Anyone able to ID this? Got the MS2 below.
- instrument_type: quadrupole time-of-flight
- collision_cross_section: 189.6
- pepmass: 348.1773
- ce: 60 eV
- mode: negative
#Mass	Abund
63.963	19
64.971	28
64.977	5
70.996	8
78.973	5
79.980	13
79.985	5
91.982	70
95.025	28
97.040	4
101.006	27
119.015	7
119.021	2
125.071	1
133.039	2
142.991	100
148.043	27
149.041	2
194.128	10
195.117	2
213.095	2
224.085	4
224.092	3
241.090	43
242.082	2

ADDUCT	[M-H]-
FORMULA	C15H28FN3O3S
SMILES	C1(N2CC(NS(=O)(=O)CC(C)(C)CF)CC2=O)CCN(C)CC1
